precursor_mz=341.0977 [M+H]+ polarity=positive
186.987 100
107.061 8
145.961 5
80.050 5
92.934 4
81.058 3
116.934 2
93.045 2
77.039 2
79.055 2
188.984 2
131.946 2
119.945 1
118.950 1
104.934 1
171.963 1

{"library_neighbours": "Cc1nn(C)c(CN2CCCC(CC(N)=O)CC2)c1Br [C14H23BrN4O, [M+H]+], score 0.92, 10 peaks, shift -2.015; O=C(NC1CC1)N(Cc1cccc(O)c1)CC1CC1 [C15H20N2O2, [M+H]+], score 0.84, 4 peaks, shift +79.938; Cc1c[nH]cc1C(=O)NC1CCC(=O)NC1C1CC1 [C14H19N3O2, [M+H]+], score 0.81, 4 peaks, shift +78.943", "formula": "C14H21BrN4O", "smiles": "Cc1nn(C)c(CN2CCCC3C(=O)N(C)CC32)c1Br", "instrument": "Bruker timsTOF Pro 2", "collision_energy": "60 eV", "ccs": "166.0"}
